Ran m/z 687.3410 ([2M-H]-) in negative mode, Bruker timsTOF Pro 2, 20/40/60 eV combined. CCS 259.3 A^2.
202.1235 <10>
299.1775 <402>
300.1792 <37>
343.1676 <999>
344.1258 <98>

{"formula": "C19H24N2O4", "name": "2-{2-[(1-cyclopropanecarbonylpiperidin-4-yl)carbamoyl]ethyl}benzoic acid", "smiles": "C1(NC(=O)CCc2ccccc2C(=O)O)CCN(C(=O)C2CC2)CC1"}
